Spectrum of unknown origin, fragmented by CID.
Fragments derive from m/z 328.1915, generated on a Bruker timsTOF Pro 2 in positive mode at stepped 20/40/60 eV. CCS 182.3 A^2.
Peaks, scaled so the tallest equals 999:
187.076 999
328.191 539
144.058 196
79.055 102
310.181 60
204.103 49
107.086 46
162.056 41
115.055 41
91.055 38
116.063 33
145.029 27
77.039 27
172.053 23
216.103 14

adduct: [M+H]+
neutral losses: H2O (water) to 310.181
diagnostic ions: 91.055 = benzyl/tropylium; 77.039 = phenyl
formula: C20H25NO3
rdbe: 9
smiles: CC(C)c1ccc2occ(C(=O)N3CCC(O)C34CCCC4)c2c1
